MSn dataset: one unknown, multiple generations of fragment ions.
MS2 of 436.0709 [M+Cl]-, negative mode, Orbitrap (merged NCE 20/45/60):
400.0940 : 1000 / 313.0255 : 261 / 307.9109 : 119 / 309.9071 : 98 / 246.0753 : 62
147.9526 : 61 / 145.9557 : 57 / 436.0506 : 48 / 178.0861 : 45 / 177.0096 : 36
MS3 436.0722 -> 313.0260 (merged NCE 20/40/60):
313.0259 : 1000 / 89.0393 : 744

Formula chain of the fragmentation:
C21H20Cl2NO5- -(C4H10ClNO)-> C17H10ClO4-
1. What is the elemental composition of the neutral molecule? C21H20ClNO5
2. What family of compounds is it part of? Phenylpropanoids and polyketides > Flavonoids > Flavones
3. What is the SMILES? O=c1cc(-c2ccccc2Cl)oc2c(C3CCN(C)C3CO)c(O)cc(O)c12
4. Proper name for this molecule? riviciclib
